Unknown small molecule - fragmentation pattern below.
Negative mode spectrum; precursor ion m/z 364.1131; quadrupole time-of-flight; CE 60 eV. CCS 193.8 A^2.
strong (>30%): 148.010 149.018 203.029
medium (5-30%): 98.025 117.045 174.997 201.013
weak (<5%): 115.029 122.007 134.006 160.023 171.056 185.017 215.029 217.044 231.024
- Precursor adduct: [M-H]-
- Fragment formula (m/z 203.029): C10H7N2OS-
- Provide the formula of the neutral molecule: C20H19N3O2S
- functional_groups: amide, lactam, benzene ring, thiazole
- Name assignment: N-(1,3-benzothiazol-5-yl)-5-oxo-1-(2-phenylethyl)pyrrolidine-3-carboxamide
- Please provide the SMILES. O=C(Nc1ccc2scnc2c1)C1CC(=O)N(CCc2ccccc2)C1
